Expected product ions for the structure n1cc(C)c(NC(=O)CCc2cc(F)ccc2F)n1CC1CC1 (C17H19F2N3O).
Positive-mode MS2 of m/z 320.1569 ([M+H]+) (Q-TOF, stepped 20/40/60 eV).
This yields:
98.0716 ... 69 = C4H8N3+ / 110.0717 ... 18 = C5H8N3+ / 127.0358 ... 14 = C7H5F2+ / 141.0515 ... 22 = C8H7F2+ / 152.1189 ... 21 / 248.1001 ... 20 = C13H12F2N3+ / 266.1108 ... 100 = C13H14F2N3O+ / 320.1578 ... 95 = C17H20F2N3O+
CCS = 172.2
